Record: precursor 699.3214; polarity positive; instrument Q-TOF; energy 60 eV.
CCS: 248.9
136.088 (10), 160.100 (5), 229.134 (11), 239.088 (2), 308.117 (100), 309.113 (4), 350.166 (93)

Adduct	[2M+H]+
Neutral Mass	349.1572
Formula	C16H23N5O2S
Smiles	n1cc(S(C)(=O)=O)ccc1N1CCCC(c2nncn2C(C)C)C1
